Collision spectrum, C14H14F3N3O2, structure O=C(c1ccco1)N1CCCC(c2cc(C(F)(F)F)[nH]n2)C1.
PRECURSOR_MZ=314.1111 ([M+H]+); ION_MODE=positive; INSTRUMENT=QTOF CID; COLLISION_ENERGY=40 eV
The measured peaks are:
95.013 100
149.033 5
181.057 4
183.073 11
201.064 9
203.080 10
229.059 6
246.084 4
